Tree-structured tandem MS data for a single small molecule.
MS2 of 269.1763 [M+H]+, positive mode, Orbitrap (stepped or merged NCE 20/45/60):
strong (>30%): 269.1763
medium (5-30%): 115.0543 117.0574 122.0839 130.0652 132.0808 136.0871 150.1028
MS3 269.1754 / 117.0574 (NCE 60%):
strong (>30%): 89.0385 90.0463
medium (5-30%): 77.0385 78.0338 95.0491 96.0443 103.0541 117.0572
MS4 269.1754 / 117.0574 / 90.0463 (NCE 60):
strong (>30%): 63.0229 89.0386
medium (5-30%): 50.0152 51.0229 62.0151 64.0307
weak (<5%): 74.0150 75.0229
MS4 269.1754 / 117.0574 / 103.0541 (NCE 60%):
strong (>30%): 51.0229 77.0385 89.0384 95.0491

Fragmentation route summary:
C16H21N4+, minus C8H14N3 gives C8H7N+, minus CHN gives C7H6+
C16H21N4+, minus C8H14N3 gives C8H7N+, minus N gives C8H7+
{"formula": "C16H20N4", "smiles": "CC(C)c1cc(N2CCCC2c2cccnc2)ncn1"}
